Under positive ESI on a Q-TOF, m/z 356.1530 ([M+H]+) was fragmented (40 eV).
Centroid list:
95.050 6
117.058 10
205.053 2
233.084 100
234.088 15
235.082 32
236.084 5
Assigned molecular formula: C20H22ClN3O. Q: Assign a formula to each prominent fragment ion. 233.084 C13H14ClN2+; 117.058 C8H7N+; 95.050 C6H7O+. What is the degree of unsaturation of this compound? 11. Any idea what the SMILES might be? CC(C)C#CC(=O)N1CC(C)(C)C1c1nccn1-c1cccc(Cl)c1.
